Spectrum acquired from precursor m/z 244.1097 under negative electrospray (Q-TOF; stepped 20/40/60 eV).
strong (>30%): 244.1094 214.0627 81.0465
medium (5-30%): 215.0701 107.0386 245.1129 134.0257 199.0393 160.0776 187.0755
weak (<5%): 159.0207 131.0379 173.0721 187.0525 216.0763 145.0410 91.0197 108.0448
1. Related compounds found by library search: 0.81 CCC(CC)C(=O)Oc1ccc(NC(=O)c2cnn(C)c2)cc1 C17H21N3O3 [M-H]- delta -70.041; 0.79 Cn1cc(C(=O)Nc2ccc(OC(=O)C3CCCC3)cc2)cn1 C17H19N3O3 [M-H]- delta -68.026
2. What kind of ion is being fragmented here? [M-H]-
3. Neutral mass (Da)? 245.1164
4. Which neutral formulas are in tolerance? C5H17ClFN7O (+1.1 ppm), C13H15N3O2 (+2.2 ppm), C7H17F2N3O4 (-7.1 ppm); 10 CHNOPSFCl formulas within 10 ppm
5. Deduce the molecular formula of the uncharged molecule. C13H15N3O2
6. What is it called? N-(3-ethoxyphenyl)-3-methyl-1H-pyrazole-5-carboxamide
7. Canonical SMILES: CCOc1cccc(NC(=O)c2cc(C)n[nH]2)c1
